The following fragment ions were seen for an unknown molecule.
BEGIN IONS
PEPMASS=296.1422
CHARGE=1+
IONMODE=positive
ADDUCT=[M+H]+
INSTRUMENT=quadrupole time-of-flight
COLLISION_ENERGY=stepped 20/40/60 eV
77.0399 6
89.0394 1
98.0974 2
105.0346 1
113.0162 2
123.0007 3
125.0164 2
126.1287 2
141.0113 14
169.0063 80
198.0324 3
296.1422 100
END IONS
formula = C16H22ClNO2
smiles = CCC1CCCCCN1Cc1cc(C(=O)O)ccc1Cl
